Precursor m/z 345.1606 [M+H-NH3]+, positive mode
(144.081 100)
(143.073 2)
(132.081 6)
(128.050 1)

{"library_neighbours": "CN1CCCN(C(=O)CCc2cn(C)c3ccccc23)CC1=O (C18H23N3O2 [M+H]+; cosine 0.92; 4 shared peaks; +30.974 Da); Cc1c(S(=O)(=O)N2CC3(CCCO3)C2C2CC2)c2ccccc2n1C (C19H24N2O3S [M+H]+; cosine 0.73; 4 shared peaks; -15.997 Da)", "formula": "C22H23N3O2", "fragments": "144.081 C10H10N+, 132.081 C9H10N+", "smiles": "Cn1cc(CCC(=O)N2Cc3ccccc3CC2C(N)=O)c2ccccc21", "name": "(3S)-2-[3-(1-methyl-1H-indol-3-yl)propanoyl]-1,2,3,4-tetrahydroisoquinoline-3-carboxamide", "instrument": "Bruker timsTOF Pro 2", "collision_energy": "40 eV", "ccs": "178.6"}
